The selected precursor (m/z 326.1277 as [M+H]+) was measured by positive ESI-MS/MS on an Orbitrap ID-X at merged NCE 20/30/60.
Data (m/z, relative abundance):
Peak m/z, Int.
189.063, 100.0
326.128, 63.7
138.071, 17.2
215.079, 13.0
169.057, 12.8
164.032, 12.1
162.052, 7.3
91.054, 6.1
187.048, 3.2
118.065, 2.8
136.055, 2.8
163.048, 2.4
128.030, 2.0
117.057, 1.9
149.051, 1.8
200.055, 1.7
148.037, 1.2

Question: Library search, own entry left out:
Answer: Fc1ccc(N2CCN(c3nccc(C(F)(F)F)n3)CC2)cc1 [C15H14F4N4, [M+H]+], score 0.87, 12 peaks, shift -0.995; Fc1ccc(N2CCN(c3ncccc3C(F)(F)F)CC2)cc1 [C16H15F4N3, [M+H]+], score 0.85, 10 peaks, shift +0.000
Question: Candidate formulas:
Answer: C16H15F4N3 (+0.7 ppm), C10H17F2N5O5 (+2.0 ppm), C11H13F2N9O (-2.1 ppm); 21 CHNOPSFCl formulas within 5 ppm
Question: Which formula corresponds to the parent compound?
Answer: C16H15F4N3
Question: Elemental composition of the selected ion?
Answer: C16H16F4N3+
Question: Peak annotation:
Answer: 215.079 C10H10F3N2+; 189.063 C8H8F3N2+; 187.048 C8H6F3N2+; 169.057 C8H7F2N2+; 138.071 C8H9FN+
Question: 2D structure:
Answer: Fc1ccccc1N1CCN(c2cc(C(F)(F)F)ccn2)CC1
